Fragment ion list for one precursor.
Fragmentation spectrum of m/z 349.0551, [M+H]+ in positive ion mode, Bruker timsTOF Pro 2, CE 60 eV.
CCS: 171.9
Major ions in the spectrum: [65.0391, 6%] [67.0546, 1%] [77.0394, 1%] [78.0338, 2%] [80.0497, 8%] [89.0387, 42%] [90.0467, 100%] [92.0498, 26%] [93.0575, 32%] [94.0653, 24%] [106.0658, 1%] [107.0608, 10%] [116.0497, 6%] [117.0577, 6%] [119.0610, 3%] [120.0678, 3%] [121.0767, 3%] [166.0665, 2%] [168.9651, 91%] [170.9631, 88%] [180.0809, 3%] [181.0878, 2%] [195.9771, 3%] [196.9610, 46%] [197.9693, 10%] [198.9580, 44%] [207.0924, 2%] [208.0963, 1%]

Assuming [M+H]+, what neutral mass results? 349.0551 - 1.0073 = 348.0478 Da.
Allowing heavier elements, C16H17BrN2O2 fits at +1.4 ppm (RDBE 9).
My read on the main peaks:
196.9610 C8H6BrO+, loss of C8H12N2O
168.9651 C7H6Br+, loss of C9H12N2O2
94.0653 C6H8N+, loss of C10H10BrNO2
93.0575 C6H7N+, loss of C10H11BrNO2
92.0498 C6H6N+, loss of C10H12BrNO2
90.0467 C7H6+, loss of C9H12BrN2O2
89.0387 C7H5+, loss of C9H13BrN2O2
Which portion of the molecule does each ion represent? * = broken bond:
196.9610 *C(=O)c1cc(C)ccc1Br
168.9651 *c1cc(C)ccc1Br
94.0653 *Cc1cccnc1
93.0575 *Cc1cccnc1
Structure: Cc1ccc(Br)c(C(=O)N(CCO)Cc2cccnc2)c1 (C16H17BrN2O2).
